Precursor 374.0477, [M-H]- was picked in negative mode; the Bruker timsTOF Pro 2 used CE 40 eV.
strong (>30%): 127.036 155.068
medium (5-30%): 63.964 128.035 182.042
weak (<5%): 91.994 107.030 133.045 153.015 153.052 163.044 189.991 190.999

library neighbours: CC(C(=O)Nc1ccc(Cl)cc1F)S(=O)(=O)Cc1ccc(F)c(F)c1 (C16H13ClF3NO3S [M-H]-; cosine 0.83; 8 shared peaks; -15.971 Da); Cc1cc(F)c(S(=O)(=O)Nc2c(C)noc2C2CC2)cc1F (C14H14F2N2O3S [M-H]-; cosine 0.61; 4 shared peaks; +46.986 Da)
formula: C16H13F4NO3S
precursor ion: C16H12F4NO3S-
smiles: CC(C(=O)Nc1cc(F)ccc1F)S(=O)(=O)Cc1ccc(F)c(F)c1
